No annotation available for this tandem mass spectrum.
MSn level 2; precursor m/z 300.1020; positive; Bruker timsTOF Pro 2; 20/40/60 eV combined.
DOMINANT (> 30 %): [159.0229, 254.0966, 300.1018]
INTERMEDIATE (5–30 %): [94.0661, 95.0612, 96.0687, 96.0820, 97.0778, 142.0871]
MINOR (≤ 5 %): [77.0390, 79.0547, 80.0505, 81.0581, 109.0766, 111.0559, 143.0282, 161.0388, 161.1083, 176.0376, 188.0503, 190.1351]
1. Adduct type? [M+H]+
2. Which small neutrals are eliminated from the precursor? CH2O2 (formic acid (or H2O + CO)) to 254.0966
3. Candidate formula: C12H17N3O4S
4. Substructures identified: carboxylic acid, sulfonamide, pyrazole
5. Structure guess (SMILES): Cc1n[nH]c(C)c1S(=O)(=O)N1CC2(CCC2)C1C(=O)O
6. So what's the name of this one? 2-[(3,5-dimethyl-1H-pyrazol-4-yl)sulfonyl]-2-azaspiro[3.3]heptane-1-carboxylic acid
